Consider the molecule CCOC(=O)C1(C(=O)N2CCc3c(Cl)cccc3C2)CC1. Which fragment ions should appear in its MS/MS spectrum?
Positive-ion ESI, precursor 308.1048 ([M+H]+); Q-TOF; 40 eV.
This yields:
#m/z	интенсивность	отнесение
69.0343	4	C4H5O+
85.0293	6	C4H5O2+
95.0133	59	C5H3O2+
97.0290	27	C5H5O2+
113.0239	100	C5H5O3+
141.0553	15	C7H9O3+
151.0311	2	C9H8Cl+
166.0423	16	C9H9ClN+
176.0275	3	C10H7ClN+
194.0371	4	C10H9ClNO+
